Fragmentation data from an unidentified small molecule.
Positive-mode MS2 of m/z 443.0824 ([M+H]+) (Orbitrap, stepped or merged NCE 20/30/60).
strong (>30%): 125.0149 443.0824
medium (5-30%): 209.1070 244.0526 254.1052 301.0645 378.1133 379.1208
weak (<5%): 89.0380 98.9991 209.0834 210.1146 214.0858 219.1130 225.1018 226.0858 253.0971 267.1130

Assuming [M+H]+, subtracting the adduct gives 443.0824 - 1.0073 = 442.0751 Da for the neutral.
180 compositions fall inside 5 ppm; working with C22H19ClN2O4S (-0.6 ppm; RDBE 14).
Interpretation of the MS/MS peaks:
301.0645 C15H13N2O3S+, loss of C7H7ClO
254.1052 C15H14N2O2+, loss of C7H6ClO2S
253.0971 C15H13N2O2+, loss of C7H7ClO2S
209.1070 C14H13N2+, loss of C8H7ClO4S
125.0149 C7H6Cl+, loss of C15H14N2O4S; chlorobenzyl
Substructure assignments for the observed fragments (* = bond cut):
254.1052 *Nc1ccc2c(c1)C(=O)N(C)c1cc(C)ccc1O2
253.0971 *Nc1ccc2c(c1)C(=O)N(C)c1cc(C)ccc1O2
125.0149 *Cc1ccccc1Cl
So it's c1(C)ccc2c(c1)N(C)C(=O)c1cc(NS(=O)(=O)Cc3ccccc3Cl)ccc1O2, which fits C22H19ClN2O4S.
